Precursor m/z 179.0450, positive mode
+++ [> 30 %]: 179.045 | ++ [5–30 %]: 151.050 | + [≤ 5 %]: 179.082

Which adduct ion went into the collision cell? [M+H]+
Which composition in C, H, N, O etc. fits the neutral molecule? C8H6N2O3
Main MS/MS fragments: 151.050 C7H7N2O2+
What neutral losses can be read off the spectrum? CO (carbon monoxide) to 151.050
Functional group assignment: carboxylic acid, pyridine, imidazole
Resolved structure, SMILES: O=C(O)c1ccc2nc(O)cn2c1
Which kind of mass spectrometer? Orbitrap ID-X
CE: NCE 20%
